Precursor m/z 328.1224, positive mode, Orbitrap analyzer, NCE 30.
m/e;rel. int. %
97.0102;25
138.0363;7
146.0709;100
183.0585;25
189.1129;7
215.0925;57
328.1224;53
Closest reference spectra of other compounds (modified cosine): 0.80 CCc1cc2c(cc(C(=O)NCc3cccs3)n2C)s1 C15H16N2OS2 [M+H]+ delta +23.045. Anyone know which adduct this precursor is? [M+H]+. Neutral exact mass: 327.1154. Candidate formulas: C15H19ClFN3O2 (+0.4 ppm), C16H17N5OS (-0.8 ppm), C11H20F2N3O4P (-2.5 ppm), C10H19ClF5N3O (+4.4 ppm), C7H17F4N5O5 (-4.5 ppm); 24 CHNOPSFCl formulas within 5 ppm. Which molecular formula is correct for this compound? C16H17N5OS. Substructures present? urea, pyridine, thiophene, pyrazole. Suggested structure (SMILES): O=C(NCCn1cc(-c2ccncc2)cn1)NCc1cccs1.
